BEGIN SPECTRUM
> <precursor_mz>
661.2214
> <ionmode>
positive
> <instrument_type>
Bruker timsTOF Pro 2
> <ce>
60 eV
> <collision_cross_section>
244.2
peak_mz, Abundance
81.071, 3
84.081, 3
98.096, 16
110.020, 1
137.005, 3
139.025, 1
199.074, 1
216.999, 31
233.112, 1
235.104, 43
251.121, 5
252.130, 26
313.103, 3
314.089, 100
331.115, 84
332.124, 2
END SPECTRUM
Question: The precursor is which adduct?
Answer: [2M+H]+
Question: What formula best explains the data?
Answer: C14H22N2O3S2
Question: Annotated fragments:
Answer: 314.089 C14H20NO3S2+, 251.121 C13H19N2OS+, 98.096 C6H12N+
Question: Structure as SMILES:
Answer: Cc1sc(C(=O)N2CCCCC2CN)cc1CS(C)(=O)=O
